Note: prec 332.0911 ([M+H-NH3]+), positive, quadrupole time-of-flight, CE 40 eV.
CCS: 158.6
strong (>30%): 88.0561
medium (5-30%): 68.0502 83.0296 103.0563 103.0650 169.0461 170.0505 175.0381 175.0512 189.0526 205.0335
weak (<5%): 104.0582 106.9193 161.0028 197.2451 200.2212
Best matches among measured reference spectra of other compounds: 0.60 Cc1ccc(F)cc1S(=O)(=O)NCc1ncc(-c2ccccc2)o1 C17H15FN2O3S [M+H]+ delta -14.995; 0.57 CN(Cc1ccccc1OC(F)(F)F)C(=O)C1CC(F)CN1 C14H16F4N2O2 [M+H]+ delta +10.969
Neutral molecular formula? C15H16F4N2O3
Which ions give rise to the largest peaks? 189.0526 C9H8F3O+, 88.0561 C4H7FN+, 83.0296 C5H4F+
Q: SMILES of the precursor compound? NC(=O)C1CC(F)CN1C(=O)CCc1ccccc1OC(F)(F)F
